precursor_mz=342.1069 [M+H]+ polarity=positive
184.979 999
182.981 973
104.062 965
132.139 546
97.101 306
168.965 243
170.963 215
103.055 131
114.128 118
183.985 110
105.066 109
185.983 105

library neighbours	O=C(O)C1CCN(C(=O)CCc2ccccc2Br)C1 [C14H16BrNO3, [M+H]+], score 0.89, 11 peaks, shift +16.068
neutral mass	341.0990
formula	C16H24BrNO2
smiles	CC(C)(C)CC(CO)NC(=O)CCc1ccccc1Br
instrument	Bruker timsTOF Pro 2
collision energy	40 eV
ccs	167.8
